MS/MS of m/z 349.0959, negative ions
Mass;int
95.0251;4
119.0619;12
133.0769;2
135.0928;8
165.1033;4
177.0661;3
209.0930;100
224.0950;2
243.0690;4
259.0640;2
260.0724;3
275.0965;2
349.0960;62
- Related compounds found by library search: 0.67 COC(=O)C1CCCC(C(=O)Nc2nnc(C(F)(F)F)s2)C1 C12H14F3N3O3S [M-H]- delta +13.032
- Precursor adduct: [M-H]-
- neutral_monoisotopic_mass: 350.1033
- What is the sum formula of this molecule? C17H19ClN2O4
- Identify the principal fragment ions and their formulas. 243.0690 C14H12ClN2-; 209.0930 C10H13N2O3-; 165.1033 C9H13N2O-; 135.0928 C8H11N2-; 119.0619 C7H7N2-; 95.0251 C4H3N2O-
- Give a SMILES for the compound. COc1cc(Cl)ccc1Cn1cc(C2OCCCC2C(=O)O)cn1
- Instrument: Bruker timsTOF Pro 2
- Collision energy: 20/40/60 eV combined
- Collision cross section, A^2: 181.8
